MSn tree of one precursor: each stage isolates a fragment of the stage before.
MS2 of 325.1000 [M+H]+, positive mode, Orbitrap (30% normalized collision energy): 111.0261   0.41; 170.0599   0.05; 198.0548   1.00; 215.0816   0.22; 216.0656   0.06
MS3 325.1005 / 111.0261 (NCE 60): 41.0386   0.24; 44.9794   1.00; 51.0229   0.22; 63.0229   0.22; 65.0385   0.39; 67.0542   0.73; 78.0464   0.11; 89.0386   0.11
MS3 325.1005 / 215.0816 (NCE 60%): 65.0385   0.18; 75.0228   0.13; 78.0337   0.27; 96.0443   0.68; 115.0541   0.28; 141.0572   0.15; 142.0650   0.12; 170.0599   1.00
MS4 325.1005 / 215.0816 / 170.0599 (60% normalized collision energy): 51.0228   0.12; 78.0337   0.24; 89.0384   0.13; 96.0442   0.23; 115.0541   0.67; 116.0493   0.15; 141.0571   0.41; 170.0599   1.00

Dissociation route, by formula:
C18H17N2O2S+, minus C12H10N2O2 gives C6H7S+
C18H17N2O2S+, minus C6H6S gives C12H11N2O2+, minus CH3NO gives C11H8NO+
So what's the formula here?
C18H16N2O2S
What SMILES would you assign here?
O=C(NCCc1cccs1)c1cccc(Oc2ccccn2)c1
